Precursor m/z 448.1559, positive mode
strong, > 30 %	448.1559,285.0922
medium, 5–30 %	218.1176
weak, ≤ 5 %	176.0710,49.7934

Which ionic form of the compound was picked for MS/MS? [M+H]+. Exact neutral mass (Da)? 447.1480. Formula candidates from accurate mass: C26H22FNO5 (+0.9 ppm), C21H25F4NO3S (-1.1 ppm), C23H27Cl2N3O2 (+1.3 ppm), C20H26N5O3PS (-1.7 ppm), C15H30NO12P (-4.3 ppm); 106 CHNOPSFCl formulas within 5 ppm. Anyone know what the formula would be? C23H27Cl2N3O2. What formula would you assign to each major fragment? 285.0922 C14H19Cl2N2+; 218.1176 C13H16NO2+; 176.0710 C10H10NO2+. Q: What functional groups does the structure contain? lactam, tertiary amine, aniline nitrogen, benzene ring, piperazine, aryl chloride. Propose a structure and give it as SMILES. O=C1CCc2ccc(OCCCCN3CCN(c4cccc(Cl)c4Cl)CC3)cc2N1. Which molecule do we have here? Aripiprazole. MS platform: Orbitrap ID-X. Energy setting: NCE 20.
